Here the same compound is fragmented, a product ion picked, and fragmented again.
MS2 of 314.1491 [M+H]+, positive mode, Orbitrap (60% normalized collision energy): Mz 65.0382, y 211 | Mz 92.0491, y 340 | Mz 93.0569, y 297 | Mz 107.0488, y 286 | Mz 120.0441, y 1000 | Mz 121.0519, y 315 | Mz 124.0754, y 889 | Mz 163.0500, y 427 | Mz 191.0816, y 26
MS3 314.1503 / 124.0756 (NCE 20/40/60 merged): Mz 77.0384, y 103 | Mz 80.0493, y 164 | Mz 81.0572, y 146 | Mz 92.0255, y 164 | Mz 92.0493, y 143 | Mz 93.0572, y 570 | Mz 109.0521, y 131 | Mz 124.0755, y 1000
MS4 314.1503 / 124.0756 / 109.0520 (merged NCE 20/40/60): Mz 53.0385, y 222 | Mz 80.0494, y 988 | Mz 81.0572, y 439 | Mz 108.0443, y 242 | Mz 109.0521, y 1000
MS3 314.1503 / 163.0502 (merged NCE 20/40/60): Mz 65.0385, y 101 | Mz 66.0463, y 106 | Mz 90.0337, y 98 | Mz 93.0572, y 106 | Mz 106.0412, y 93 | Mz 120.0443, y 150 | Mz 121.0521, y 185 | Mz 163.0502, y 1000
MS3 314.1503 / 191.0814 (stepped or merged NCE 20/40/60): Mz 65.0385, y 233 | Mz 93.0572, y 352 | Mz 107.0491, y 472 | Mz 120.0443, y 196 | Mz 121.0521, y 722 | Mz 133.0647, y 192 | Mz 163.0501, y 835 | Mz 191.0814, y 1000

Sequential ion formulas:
C17H20N3O3+, minus C10H10N2O2 gives C7H10NO+, minus CH3 gives C6H7NO+
C17H20N3O3+, minus C9H13NO gives C8H7N2O2+
C17H20N3O3+, minus C7H9NO gives C10H11N2O2+
State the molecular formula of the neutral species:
C17H19N3O3
Top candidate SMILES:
CCOc1ccccc1C=NNC(=O)Nc1ccc(OC)cc1
